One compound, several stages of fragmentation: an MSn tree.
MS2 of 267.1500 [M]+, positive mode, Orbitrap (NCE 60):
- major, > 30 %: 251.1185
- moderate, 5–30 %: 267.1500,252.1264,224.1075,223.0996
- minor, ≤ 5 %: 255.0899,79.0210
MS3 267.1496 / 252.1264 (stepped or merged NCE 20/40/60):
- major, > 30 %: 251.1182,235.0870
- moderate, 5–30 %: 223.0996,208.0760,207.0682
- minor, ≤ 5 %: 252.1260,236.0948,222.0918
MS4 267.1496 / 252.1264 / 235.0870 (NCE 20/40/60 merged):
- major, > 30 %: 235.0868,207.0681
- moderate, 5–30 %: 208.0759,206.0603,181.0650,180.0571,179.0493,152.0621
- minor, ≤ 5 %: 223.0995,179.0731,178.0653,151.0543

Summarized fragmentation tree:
C17H19N2O+, minus CH3 gives C16H16N2O+, minus CH5 gives C15H11N2O+
1. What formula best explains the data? C17H19N2O+
2. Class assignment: Organoheterocyclic compounds > Benzopyrans > 1-benzopyrans
3. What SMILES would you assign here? CN(C)c1ccc2cc3ccc(=[N+](C)C)cc-3oc2c1
4. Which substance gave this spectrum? 3,6-bis(dimethylamino)xanthylium
